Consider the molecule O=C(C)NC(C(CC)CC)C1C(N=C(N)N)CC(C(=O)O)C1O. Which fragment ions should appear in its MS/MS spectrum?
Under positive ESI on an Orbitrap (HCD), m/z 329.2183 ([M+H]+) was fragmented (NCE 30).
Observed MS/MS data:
(60.0442 0.056) "C2H6NO+"; (60.0554 0.087) "CH6N3+"; (100.1118 0.289) "C6H14N+"; (142.1225 0.555) "C8H16NO+"; (147.1166 0.047); (149.1323 0.036); (165.1273 0.023) "C11H17O+"; (175.1116 0.022) "C12H15O+"; (193.1224 0.077) "C12H17O2+"; (210.1491 0.099) "C12H20NO2+"; (211.1332 0.030) "C12H19O3+"; (252.1608 0.043) "C14H22NO3+"; (270.1708 1.000) "C14H24NO4+"; (312.1929 0.026) "C15H26N3O4+"; (329.2188 0.213) "C15H29N4O4+"
